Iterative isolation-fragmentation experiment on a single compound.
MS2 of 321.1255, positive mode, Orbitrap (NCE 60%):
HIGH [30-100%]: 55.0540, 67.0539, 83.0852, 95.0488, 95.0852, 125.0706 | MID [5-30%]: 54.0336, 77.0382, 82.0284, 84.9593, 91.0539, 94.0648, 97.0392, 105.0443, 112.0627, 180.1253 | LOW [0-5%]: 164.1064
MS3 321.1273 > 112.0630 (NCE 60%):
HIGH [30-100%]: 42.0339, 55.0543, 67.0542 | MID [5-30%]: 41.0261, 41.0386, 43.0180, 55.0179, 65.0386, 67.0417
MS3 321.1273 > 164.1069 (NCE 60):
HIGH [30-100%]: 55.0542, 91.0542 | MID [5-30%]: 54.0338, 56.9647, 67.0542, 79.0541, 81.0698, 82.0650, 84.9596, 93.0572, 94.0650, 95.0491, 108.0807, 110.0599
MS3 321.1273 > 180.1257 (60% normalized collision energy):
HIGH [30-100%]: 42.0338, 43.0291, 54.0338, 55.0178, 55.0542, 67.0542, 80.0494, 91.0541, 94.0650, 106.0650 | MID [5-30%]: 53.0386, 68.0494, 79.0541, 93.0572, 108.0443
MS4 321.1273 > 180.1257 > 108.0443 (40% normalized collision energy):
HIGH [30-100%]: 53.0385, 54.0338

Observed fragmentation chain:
C16H21N2O3S+ -(C11H13O2S)-> C5H8N2O+
C16H21N2O3S+ -(C6H7NO2S)-> C10H14NO+
C16H21N2O3S+ -(C6H5O2S)-> C10H16N2O+ -(C4H10N)-> C6H6NO+
1. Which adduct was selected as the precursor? [M+H]+
2. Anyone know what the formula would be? C16H20N2O3S
3. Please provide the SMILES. Cc1c(C2CCCCC2)noc1NS(=O)(=O)c1ccccc1
